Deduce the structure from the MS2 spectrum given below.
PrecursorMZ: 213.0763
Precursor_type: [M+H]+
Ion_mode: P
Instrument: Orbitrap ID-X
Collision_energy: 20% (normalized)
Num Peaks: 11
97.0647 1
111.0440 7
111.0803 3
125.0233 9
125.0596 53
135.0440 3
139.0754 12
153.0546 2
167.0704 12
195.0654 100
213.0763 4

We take [M+H]+, so the intact neutral weighs 213.0763 - 1.0073 = 212.0690 Da.
Q: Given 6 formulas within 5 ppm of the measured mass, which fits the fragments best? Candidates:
C11H16S2 -1.5 ppm, 0%
C10H12O5 +2.6 ppm, 100%
C7H13FO6 -2.8 ppm, 49%
C8H14F2O2S +3.6 ppm, 63%
C11H8N4O -3.7 ppm, 1%
In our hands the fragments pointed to C10H12O5: +2.6 ppm, RDBE 5.
Fragment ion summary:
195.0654 C10H11O4+, loss of water (H2O)
167.0704 C9H11O3+, loss of formic acid (or H2O + CO) (CH2O2)
139.0754 C8H11O2+, loss of C2H2O3
125.0596 C7H9O2+, loss of C3H4O3
125.0233 C6H5O3+, loss of C4H8O2
Here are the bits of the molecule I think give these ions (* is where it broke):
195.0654 *C(=O)CC(C)c1cc(OC)cc(=O)o1
167.0704 *CC(C)c1cc(OC)cc(=O)o1
139.0754 *CC(C)c1cc(*)cc(=O)o1
125.0596 *c1cc(C(*)C)oc(=O)c1
ID: COc1cc(C(C)CC(=O)O)oc(=O)c1  FORMULA: C10H12O5
Class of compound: Organoheterocyclic compounds > Pyrans > Pyranones and derivatives
